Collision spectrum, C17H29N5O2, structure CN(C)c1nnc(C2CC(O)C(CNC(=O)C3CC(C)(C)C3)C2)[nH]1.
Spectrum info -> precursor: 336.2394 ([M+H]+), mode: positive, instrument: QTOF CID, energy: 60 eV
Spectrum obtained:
+++ (>30%) | 163.099 [C8H11N4+]; 175.099 [C9H11N4+]; 176.106; 191.130 [C10H15N4+]
++ (5-30%) | 71.061; 77.040 [C6H5+]; 94.066 [C6H8N+]; 104.050 [C7H6N+]; 121.077; 125.083 [C5H9N4+]; 126.091 [C7H12NO+]; 147.080 [C10H11O+]; 148.075 [C9H10NO+]; 161.083 [C8H9N4+]; 179.130 [C9H15N4+]; 189.114 [C10H13N4+]
